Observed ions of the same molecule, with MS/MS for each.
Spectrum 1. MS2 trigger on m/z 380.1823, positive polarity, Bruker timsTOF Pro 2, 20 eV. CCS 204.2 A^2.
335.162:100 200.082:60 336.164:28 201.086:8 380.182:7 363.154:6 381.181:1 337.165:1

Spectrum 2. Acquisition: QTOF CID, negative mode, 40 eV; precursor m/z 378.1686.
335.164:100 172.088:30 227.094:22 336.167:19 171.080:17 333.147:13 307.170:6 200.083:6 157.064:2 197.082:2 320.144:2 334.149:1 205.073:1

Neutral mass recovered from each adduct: 379.1750 from 380.1823 as [M+H]+, 379.1759 from 378.1686 as [M-H]-.
- Elemental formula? C19H21N7O2
- Exercise: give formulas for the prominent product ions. from the [M-H]- precursor, 335.164 C18H19N6O-; 333.147 C18H17N6O-; 307.170 C17H19N6-; 227.094 C12H11N4O-; 172.088 C10H10N3-
- 2D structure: C(=O)(c1ccc(-c2n[nH]c(CC)n2)cc1)N1CCc2c(cnn2C)C1C(N)=O
